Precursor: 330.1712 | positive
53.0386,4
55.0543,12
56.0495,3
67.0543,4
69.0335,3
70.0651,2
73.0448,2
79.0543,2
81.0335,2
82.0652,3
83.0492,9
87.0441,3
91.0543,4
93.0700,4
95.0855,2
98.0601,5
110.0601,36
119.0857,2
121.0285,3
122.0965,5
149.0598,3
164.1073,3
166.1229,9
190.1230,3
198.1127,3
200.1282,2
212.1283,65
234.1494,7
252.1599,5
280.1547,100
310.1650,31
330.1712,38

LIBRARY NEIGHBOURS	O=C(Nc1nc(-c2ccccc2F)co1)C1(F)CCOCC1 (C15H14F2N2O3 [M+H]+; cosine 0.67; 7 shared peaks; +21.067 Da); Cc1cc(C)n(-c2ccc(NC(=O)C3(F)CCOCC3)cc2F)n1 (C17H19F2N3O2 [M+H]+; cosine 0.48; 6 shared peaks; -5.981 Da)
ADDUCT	[M+H]+
FORMULA	C16H24FNO5
PRECURSOR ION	C16H25FNO5+
FRAGMENTS	310.1650 C16H24NO5+, 280.1547 C15H22NO4+, 234.1494 C14H20NO2+, 212.1283 C11H18NO3+, 166.1229 C10H16NO+, 110.0601 C6H8NO+, 83.0492 C5H7O+, 55.0543 C4H7+
RDBE	5
SMILES	O=C(O)C1CCC(C2CCN(C(=O)C3(F)CCOCC3)CC2)O1
INSTRUMENT	Orbitrap ID-X
COLLISION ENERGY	NCE 20/30/60 merged
